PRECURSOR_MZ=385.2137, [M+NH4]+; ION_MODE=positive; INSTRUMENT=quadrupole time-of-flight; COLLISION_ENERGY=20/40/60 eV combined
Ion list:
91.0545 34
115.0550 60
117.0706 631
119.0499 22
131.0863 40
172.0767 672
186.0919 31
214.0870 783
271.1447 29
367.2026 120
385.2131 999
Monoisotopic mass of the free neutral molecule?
367.1808
Substructure-indicative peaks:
91.0545 = benzyl/tropylium
From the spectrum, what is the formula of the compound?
C20H22FN5O
Ring/double-bond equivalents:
12
What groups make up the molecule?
amide; tertiary amine; benzene ring; pyridine; piperidine; aryl fluoride
Propose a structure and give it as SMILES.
Cc1nc2ccc(NC(=O)C3CCCCN3Cc3ccc(F)cc3)cn2n1
